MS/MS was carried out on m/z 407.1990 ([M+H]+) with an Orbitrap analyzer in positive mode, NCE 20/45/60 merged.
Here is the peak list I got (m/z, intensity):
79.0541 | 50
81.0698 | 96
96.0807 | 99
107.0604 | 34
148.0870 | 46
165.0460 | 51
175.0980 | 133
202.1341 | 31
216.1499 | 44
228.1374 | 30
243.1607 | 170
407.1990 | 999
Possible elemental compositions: C22H23FN6O (0.0 ppm), C19H32FO6P (-0.8 ppm), C20H32ClFO5 (-1.2 ppm), C24H32ClFS (+4.9 ppm); 58 CHNOPSFCl formulas within 5 ppm. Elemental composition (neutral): C22H23FN6O. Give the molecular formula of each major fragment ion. 243.1607 C14H19N4+, 216.1499 C13H18N3+, 175.0980 C9H11N4+, 165.0460 C8H6FN2O+, 148.0870 C8H10N3+, 96.0807 C6H10N+, 81.0698 C6H9+, 79.0541 C6H7+. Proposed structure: Cc1cc(N2CCC(Cn3cnc4cc(F)ccc4c3=O)CC2)n2nc(C)cc2n1.
